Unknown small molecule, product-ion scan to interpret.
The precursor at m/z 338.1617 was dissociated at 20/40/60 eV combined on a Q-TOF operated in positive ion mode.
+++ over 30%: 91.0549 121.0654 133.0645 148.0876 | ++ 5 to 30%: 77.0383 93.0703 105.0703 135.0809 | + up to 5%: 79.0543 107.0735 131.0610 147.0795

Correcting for [M+H]+, the parent compound comes out at 338.1617 - 1.0073 = 337.1544 Da.
Mass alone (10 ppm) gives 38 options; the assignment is C18H19N5O2, error +1.6 ppm, RDBE 12.
Formulas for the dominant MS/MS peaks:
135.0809 C9H11O+, loss of C9H9N5O
133.0645 C9H9O+, loss of C9H11N5O
121.0654 C8H9O+, loss of C10H11N5O
105.0703 C8H9+, loss of C10H11N5O2
91.0549 C7H7+, loss of C11H13N5O2; benzyl/tropylium
Annotated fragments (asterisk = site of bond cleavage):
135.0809 *CCc1ccccc1OC
133.0645 *CCc1ccccc1OC
121.0654 *Cc1ccccc1OC
105.0703 *CCc1ccccc1*
The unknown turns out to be 3-(2-methoxyphenyl)-N-[4-methyl-3-(1H-1,2,3,4-tetrazol-1-yl)phenyl]propanamide; its formula is C18H19N5O2 and its SMILES is COc1ccccc1CCC(=O)Nc1ccc(C)c(-n2cnnn2)c1.
